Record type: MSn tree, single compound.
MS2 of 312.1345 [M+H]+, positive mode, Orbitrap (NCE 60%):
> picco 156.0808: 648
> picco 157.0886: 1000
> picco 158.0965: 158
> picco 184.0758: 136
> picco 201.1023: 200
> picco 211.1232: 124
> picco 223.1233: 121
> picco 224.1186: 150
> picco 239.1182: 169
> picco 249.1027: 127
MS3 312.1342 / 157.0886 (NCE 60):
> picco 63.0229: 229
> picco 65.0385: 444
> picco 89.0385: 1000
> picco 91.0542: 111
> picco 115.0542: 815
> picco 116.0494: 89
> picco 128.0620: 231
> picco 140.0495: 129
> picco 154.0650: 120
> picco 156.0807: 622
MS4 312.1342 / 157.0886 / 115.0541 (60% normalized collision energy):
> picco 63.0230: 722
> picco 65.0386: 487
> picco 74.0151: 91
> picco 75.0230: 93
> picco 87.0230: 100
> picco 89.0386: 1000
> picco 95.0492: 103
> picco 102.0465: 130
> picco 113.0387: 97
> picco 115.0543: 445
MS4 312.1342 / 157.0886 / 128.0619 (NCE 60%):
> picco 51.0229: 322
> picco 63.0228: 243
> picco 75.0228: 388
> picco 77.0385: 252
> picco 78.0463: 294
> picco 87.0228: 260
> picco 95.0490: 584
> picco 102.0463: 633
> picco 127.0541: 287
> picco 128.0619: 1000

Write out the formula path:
C17H18N3O3+, minus C6H7N2O3 gives C11H11N+, minus C2H4N gives C9H7+
C17H18N3O3+, minus C6H7N2O3 gives C11H11N+, minus CH3N gives C10H8+
FORMULA	C17H17N3O3
SMILES	Cc1ccc2nc(C)cc(C(=O)NC3CCC(=O)NC3=O)c2c1
